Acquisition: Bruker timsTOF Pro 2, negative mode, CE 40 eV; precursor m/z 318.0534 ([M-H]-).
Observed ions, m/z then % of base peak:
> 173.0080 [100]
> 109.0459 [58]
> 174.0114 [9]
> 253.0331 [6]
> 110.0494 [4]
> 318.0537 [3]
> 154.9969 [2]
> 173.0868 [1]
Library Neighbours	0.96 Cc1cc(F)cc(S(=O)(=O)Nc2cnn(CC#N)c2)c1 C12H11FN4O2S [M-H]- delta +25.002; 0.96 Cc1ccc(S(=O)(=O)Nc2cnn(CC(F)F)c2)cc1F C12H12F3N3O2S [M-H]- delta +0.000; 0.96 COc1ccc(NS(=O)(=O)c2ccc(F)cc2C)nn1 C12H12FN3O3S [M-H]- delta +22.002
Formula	C12H12F3N3O2S
Name	N-[1-(2,2-difluoroethyl)-1H-pyrazol-4-yl]-4-fluoro-2-methylbenzene-1-sulfonamide
Smiles	Cc1cc(F)ccc1S(=O)(=O)Nc1cnn(CC(F)F)c1
